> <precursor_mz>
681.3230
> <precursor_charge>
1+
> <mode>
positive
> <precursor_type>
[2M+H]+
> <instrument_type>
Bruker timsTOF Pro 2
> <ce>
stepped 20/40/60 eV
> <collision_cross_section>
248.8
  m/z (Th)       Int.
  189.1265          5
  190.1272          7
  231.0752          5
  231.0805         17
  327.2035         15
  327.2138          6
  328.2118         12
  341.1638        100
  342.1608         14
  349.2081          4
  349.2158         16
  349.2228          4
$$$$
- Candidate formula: C15H24N4O3S
- Enter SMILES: Cc1nn(C)c(C)c1S(=O)(=O)N1CCCC(N2CCCC2=O)C1
- What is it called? 1-{1-[(1,3,5-trimethyl-1H-pyrazol-4-yl)sulfonyl]piperidin-3-yl}pyrrolidin-2-one
